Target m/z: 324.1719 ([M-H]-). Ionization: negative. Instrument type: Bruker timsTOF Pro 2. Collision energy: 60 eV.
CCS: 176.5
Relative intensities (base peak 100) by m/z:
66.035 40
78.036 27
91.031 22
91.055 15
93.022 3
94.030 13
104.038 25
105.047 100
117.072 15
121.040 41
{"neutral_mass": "325.1790", "fragments": "117.072 C9H9-, 105.047 C6H5N2-, 104.038 C6H4N2-, 94.030 C5H4NO-, 91.055 C7H7-, 91.031 C5H3N2-, 78.036 C5H4N-, 66.035 C4H4N-", "formula": "C19H23N3O2", "smiles": "O=C(NCC(=O)N1CCC(Cc2ccccc2)CC1)c1ccc[nH]1"}
